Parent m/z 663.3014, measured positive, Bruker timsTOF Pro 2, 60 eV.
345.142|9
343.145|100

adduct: [2M+Na]+
formula: C17H24N2O2S
